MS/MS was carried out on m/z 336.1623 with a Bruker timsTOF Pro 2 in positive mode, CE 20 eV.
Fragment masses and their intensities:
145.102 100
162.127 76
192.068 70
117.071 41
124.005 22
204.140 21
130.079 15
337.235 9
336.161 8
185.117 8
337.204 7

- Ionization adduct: [M+H]+
- What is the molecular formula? C18H25NO3S
- Note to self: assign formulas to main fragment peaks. 192.068 C7H14NO3S+, 162.127 C11H16N+, 145.102 C11H13+, 130.079 C10H10+, 124.005 C2H6NO3S+, 117.071 C9H9+
- Double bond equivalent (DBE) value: 7
- Elucidated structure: Cc1ccccc1C1(CNC(=O)CS(=O)(=O)C2CCCC2)CC1
